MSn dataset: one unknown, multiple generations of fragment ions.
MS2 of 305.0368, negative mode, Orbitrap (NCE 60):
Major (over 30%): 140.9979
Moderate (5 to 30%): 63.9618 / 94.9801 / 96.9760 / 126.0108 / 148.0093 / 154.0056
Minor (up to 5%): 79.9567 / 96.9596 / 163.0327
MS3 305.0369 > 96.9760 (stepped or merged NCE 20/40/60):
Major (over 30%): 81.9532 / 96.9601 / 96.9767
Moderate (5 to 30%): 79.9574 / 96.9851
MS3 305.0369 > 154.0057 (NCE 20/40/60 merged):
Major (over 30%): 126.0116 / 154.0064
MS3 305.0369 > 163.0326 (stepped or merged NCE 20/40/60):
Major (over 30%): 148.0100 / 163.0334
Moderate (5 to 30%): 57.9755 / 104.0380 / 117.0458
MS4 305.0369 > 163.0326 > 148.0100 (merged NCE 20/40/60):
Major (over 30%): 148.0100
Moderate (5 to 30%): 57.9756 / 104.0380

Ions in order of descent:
C11H14ClN2O4S- -(C4H9NO3S)-> C7H5ClNO-
adduct: [M-H]-
formula: C11H15ClN2O4S
smiles: COc1ccc(Cl)cc1NS(=O)(=O)N1CCOCC1
